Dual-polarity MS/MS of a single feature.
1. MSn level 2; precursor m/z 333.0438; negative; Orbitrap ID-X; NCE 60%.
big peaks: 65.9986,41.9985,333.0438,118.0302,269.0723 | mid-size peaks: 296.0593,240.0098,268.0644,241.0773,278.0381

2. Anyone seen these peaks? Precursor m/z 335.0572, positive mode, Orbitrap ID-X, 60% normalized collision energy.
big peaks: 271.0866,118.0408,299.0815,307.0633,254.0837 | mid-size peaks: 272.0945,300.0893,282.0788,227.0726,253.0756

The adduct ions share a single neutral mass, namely 334.0511 from 333.0438 as [M-H]-; 334.0499 from 335.0572 as [M+H]+.
FORMULA: C19H11ClN2O2
FRAGMENTS: from the [M-H]- precursor, 269.0723 C18H9N2O-, 268.0644 C18H8N2O-, 241.0773 C17H9N2-, 240.0098 C13H5ClN2O-, 41.9985 CNO-
SMILES: N#Cc1c(-c2ccccc2Cl)c2c([nH]c1=O)-c1ccccc1OC2
NAME: 4-(2-chlorophenyl)-2-oxo-1,5-dihydro-2H-chromeno[4,3-b]pyridine-3-carbonitrile
